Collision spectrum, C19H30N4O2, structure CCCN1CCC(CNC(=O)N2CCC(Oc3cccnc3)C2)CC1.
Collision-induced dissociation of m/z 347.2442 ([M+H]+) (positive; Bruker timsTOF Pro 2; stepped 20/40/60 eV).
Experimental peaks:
96.0451 29
98.0971 50
120.0452 74
140.1444 93
141.1032 36
163.0512 22
183.1505 999
347.2450 504
CCS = 177.5
